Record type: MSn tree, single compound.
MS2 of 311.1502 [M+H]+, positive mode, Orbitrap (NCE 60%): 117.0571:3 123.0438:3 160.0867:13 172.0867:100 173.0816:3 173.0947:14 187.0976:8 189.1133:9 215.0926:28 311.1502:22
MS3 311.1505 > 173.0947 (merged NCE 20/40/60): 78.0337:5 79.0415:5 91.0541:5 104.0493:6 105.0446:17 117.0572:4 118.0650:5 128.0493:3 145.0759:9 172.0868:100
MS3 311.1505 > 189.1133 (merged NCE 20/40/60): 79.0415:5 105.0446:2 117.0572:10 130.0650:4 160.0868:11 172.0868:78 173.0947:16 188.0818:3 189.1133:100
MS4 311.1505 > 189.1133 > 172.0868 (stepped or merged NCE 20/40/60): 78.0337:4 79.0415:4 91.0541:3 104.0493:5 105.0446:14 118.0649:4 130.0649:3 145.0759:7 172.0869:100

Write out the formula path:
C17H19N4O2+ -(C7H8NO2)-> C10H11N3+
C17H19N4O2+ -(C7H6O2)-> C10H13N4+ -(H3N)-> C10H10N3+
Suggest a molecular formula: C17H18N4O2. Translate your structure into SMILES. Cc1cc(C(=O)NCc2cc(-c3ccncc3)nn2C)c(C)o1.
